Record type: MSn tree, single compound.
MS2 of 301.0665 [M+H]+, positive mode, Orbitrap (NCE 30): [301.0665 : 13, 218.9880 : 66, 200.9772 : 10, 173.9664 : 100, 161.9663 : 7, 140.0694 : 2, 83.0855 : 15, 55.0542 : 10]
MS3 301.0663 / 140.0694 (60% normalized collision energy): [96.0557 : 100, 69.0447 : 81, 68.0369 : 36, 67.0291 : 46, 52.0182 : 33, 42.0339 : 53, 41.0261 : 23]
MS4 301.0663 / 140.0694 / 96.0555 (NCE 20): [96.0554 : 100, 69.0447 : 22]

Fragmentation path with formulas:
C11H18BrN4O+, minus C6H10Br gives C5H8N4O+, minus CH2NO gives C4H6N3+
1. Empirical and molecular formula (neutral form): C11H17BrN4O
2. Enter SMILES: Nc1nn(CC(=O)NC2CCCCC2)cc1Br
